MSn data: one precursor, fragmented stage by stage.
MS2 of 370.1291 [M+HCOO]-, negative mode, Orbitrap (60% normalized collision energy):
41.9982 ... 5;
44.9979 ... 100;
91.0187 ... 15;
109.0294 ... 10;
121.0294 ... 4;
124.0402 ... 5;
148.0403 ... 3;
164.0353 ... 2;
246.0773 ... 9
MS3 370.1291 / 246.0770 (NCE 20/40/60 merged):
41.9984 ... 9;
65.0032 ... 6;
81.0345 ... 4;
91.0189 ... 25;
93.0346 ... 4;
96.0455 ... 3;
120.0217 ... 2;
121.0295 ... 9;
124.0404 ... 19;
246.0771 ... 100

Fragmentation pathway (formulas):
C20H20NO6-, minus C7H8O2 gives C13H12NO4-
Formula: C19H19NO4
Can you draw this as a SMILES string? O=C(NCC(O)(c1ccccc1)C1CC1)c1ccc2c(c1)OCO2
